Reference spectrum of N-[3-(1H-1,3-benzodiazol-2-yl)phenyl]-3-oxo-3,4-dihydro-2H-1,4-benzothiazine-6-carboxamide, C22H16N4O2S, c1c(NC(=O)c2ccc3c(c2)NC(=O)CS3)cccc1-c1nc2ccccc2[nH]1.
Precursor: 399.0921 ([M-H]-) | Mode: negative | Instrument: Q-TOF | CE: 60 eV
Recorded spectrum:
115.0294:34[C7H3N2-] 120.9999:36[C6H3NS-] 122.0070:140[C6H4NS-] 164.0168:47[C8H6NOS-] 191.0612:222[C13H7N2-] 207.0811:135 234.0671:999[C14H8N3O-] 337.1068:34[C21H13N4O-] 365.1035:27[C22H13N4O2-]
CCS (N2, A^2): 206.8
